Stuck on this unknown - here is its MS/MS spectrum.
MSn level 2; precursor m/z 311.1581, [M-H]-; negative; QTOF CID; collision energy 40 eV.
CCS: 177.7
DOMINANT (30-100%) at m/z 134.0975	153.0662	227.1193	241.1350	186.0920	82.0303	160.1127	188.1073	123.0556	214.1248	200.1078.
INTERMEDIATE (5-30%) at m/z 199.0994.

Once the [M-H]- adduct is accounted for, M = 311.1581 + 1.0073 = 312.1654 Da.
Within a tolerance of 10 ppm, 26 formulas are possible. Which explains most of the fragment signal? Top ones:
C9H22F2N8S -0.8 ppm, 92%
C16H22F2N2O2 +1.4 ppm, 100%
C9H19F3N8O +6.4 ppm, 100%
Equal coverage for C16H22F2N2O2 and C9H19F3N8O in the MS/MS; the formula we report is C16H22F2N2O2 (+1.4 ppm, RDBE 6).
Here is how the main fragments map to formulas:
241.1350 C15H17N2O-, loss of CH4F2O
227.1193 C14H15N2O-, loss of C2H6F2O
186.0920 C12H12NO-, loss of C4H9F2NO
160.1127 C11H14N-, loss of C5H7F2NO2
153.0662 C7H9N2O2-, loss of C9H12F2
134.0975 C9H12N-, loss of C7H9F2NO2
82.0303 C4H4NO-, loss of C12H17F2NO
Likely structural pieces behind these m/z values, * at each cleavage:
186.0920 *CC(*)C(=O)Nc1ccc(C)c(CC)c1
134.0975 *Nc1ccc(C)c(CC)c1
82.0303 *C1COCCN1*
Spectrum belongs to 4-(2,2-difluoroethyl)-N-(3-ethyl-4-methylphenyl)morpholine-3-carboxamide (C16H22F2N2O2); structure given as c1(NC(=O)C2COCCN2CC(F)F)ccc(C)c(CC)c1.
